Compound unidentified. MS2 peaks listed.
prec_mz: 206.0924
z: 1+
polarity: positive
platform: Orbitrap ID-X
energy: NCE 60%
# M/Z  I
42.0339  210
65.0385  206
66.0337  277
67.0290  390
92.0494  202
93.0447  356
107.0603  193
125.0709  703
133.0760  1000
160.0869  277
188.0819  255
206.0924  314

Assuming [M+H]+, what neutral mass results? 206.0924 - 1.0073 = 205.0851 Da.
5 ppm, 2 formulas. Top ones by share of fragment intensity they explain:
C10H11N3O2 0.0 ppm, 100%
C5H12ClN7 +4.2 ppm, 27%
With C10H11N3O2, the peak at m/z 160.0869 becomes C9H10N3+; with C5H12ClN7 it stays unassigned.
Fragment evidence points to C10H11N3O2; deviation 0.0 ppm, 7 rings plus double bonds.
Main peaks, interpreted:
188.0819 C10H10N3O+, loss of water (H2O)
160.0869 C9H10N3+, loss of formic acid (or H2O + CO) (CH2O2)
Taken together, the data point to 2,5,7-trimethylpyrazolo[1,5-a]pyrimidine-3-carboxylic acid (C10H11N3O2; Cc1cc(C)n2nc(C)c(C(=O)O)c2n1).
A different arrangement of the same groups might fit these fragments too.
